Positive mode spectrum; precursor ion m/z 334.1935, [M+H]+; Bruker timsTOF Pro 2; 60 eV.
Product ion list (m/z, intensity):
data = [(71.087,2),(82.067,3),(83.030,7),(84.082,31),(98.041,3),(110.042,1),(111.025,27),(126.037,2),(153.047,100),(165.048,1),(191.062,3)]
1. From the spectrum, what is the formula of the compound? C18H24FN3O2
2. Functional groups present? amide, aniline nitrogen, benzene ring, piperidine, aryl fluoride
3. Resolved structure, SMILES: CCC(CC)C(=O)N1CCC(Nc2nc3cc(F)ccc3o2)CC1
4. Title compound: 2-ethyl-1-{4-[(5-fluoro-1,3-benzoxazol-2-yl)amino]piperidin-1-yl}butan-1-one
